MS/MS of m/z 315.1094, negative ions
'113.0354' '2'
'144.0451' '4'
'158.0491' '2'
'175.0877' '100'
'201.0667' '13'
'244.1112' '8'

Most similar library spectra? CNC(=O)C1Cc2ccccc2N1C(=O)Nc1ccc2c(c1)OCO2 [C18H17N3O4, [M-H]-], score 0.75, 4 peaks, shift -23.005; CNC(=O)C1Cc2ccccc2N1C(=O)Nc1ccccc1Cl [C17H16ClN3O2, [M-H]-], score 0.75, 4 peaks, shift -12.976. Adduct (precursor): [M-H]-. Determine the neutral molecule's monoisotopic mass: 316.1172. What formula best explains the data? C15H16N4O4. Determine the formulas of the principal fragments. 244.1112 C13H14N3O2-, 201.0667 C11H9N2O2-, 175.0877 C10H11N2O-, 144.0451 C9H6NO-. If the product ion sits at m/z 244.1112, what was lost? C2HNO2. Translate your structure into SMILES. CN1CCc2ccc(NC(=O)CN3CC(=O)NC3=O)cc2C1=O. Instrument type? Bruker timsTOF Pro 2. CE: 40 eV. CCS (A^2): 182.9.
